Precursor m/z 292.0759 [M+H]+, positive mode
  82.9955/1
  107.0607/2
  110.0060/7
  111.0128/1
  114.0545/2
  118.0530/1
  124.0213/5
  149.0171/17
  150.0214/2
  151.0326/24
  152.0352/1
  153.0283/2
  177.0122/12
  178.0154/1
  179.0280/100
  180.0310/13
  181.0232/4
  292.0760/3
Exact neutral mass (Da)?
291.0678
Proposed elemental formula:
C13H13N3O3S
Which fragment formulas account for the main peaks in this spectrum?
179.0280 C8H7N2OS+, 151.0326 C7H7N2S+, 149.0171 C7H5N2S+
Neutral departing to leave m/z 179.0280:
C5H7NO2
Which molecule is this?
1-{3-methyl-[1,2]thiazolo[5,4-b]pyridine-5-carbonyl}pyrrolidine-3-carboxylic acid
Candidate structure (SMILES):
Cc1nsc2ncc(C(=O)N3CCC(C(=O)O)C3)cc12
MS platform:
Bruker timsTOF Pro 2
Energy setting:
40 eV
Collision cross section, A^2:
166.3
